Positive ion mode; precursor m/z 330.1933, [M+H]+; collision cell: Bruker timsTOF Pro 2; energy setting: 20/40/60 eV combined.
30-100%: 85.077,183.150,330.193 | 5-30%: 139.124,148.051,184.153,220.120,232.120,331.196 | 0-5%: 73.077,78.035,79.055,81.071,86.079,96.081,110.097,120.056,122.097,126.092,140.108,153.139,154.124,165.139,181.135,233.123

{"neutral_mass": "329.1852", "precursor_ion": "C17H24N5O2+", "fragments": "232.120 C11H14N5O+; 183.150 C10H19N2O+; 85.077 C4H9N2+", "formula": "C17H23N5O2", "rdbe": "9", "groups": "secondary amine; tertiary amine; pyridine", "smiles": "c1ccc(-c2noc(CN3CCNCCC34CCOCC4)n2)nc1"}
